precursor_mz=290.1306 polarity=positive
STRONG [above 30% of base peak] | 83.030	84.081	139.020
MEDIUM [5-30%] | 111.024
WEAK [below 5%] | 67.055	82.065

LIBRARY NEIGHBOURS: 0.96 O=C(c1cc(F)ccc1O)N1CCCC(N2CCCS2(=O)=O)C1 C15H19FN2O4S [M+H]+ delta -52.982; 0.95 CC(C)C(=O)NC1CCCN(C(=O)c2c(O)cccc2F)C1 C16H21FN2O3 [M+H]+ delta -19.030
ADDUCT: [M+H]+
FORMULA: C15H16FN3O2
GROUPS: amide, phenol, benzene ring, piperidine, pyrazole, aryl fluoride
SMILES: O=C(c1c(O)cccc1F)N1CCCC(n2cccn2)C1
NAME: 3-fluoro-2-[3-(1H-pyrazol-1-yl)piperidine-1-carbonyl]phenol
INSTRUMENT: Bruker timsTOF Pro 2
COLLISION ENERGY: 60 eV
